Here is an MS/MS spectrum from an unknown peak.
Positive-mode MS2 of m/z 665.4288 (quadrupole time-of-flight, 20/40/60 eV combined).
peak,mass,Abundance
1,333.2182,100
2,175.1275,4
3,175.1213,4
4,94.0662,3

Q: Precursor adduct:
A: [2M+H]+
Q: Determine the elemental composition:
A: C19H28N2O3
Q: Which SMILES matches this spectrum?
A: CC(C)C1OCCC1C(=O)N1CCC(O)(Cc2ccncc2)CC1
Q: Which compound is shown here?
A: 1-[2-(propan-2-yl)oxolane-3-carbonyl]-4-[(pyridin-4-yl)methyl]piperidin-4-ol
